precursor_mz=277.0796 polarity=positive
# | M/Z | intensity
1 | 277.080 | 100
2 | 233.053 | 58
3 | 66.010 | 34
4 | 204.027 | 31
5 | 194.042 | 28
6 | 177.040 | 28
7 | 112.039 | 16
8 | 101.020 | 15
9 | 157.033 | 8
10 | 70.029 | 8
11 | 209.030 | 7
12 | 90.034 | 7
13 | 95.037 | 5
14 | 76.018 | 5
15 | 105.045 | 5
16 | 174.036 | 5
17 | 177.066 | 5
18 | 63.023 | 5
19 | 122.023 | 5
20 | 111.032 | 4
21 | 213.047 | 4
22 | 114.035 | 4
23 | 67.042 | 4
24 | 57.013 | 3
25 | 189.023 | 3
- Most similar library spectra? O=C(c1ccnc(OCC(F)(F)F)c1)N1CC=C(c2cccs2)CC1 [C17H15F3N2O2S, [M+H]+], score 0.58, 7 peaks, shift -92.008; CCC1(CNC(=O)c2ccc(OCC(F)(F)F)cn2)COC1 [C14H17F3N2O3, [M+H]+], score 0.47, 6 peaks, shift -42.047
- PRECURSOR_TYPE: [M+H]+
- What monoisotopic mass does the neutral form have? 276.0722
- Molecular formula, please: C11H11F3N2O3
- Main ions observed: 233.053 C9H8F3N2O2+, 204.027 C8H5F3NO2+, 177.040 C7H6F3NO+, 157.033 C7H5F2NO+, 66.010 C4H2O+
- Best-matching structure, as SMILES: O=C(c1ccnc(OCC(F)(F)F)c1)N1CC(O)C1
- Instrument: Orbitrap ID-X, MSn scans merged into one pseudo-MS2
- Collision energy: stepped or merged NCE 20/40/45/60
